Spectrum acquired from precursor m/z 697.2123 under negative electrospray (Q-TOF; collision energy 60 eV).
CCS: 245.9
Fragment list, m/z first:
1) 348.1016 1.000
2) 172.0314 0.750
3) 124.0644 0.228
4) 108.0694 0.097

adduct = [2M-H]-
formula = C16H19N3O4S
fragments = 108.0694 C6H8N2-
smiles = CC(C)c1nc(S(=O)(=O)N2CCCc3cc(C(=O)O)ccc32)c[nH]1
